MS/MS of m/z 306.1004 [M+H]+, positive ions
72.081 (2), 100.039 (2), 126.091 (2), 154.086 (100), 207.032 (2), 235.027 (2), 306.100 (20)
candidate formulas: C15H16ClN3O2 (+0.1 ppm), C10H13F2N5O4 (-1.4 ppm), C9H20FNO7S (-4.4 ppm); 22 CHNOPSFCl formulas within 5 ppm
formula: C15H16ClN3O2
precursor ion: C15H17ClN3O2+
smiles: O=C(CCc1nc(-c2ccc(Cl)cc2)no1)N1CCCC1
instrument: Orbitrap ID-X
collision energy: 20% (normalized)
